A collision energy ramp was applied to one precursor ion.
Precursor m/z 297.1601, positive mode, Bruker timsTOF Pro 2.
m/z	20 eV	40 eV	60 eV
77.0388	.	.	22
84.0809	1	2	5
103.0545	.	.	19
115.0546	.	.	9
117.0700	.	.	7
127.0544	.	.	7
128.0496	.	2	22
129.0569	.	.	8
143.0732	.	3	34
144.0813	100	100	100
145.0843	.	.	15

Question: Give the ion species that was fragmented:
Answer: [M+H-NH3]+
Question: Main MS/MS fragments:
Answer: 144.0813 C10H10N+, 143.0732 C10H9N+, 128.0496 C9H6N+, 77.0388 C6H5+
Question: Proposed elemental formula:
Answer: C18H23N3O2
Question: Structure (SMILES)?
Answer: Cn1cc(CCC(=O)N2CCCCC2C(N)=O)c2ccccc21
